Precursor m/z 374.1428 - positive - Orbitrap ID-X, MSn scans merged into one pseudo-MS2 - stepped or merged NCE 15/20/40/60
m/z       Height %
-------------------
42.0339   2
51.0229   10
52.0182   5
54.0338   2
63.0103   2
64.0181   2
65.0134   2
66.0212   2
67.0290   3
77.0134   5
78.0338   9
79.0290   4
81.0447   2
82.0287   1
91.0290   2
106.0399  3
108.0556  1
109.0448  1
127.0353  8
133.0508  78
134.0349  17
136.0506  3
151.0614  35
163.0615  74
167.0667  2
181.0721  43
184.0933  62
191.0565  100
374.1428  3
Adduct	[M+H]+
Candidate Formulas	C15H26F3NO2S2 (-0.5 ppm), C18H17F2N5O2 (+1.3 ppm), C18H25F2NOS2 (+2.6 ppm), C15H24ClN5O2S (+4.3 ppm), C17H21F2NO6 (+4.9 ppm); 47 CHNOPSFCl formulas within 5 ppm
Formula	C18H17F2N5O2
Smiles	Cn1ncc2c(=O)n(CC(=O)N3CCC(c4c(F)cccc4F)C3)cnc21
